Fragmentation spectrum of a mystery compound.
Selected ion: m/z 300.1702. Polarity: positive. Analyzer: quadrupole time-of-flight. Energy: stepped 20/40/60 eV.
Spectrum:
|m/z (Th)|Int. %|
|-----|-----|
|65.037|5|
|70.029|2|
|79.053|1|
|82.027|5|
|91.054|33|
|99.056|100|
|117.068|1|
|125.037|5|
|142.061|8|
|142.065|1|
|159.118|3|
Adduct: [M+H]+
Neutral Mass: 299.1634
Precursor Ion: C17H22N3O2+
Fragments: 142.061 C5H8N3O2+, 99.056 C4H7N2O+, 91.054 C7H7+, 82.027 C4H4NO+, 65.037 C5H5+
Diagnostic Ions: 91.054 = benzyl/tropylium
Formula: C17H21N3O2
Rdbe: 9
Groups: urea, benzene ring
Smiles: O=C(NCc1ccon1)NC1(Cc2ccccc2)CCCC1
